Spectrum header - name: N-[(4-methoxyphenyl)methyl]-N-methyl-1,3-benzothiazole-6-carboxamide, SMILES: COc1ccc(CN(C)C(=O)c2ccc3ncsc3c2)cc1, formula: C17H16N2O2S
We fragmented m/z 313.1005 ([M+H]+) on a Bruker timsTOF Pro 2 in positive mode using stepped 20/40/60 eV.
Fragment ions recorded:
121.065 = 100 C8H9O+; 162.001 = 10 C8H4NOS+; 77.039 = 7 C6H5+; 78.046 = 6 C6H6+; 91.055 = 6 C7H7+; 313.100 = 3 C17H17N2O2S+; 134.006 = 2 C7H4NS+
Collision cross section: 175.8
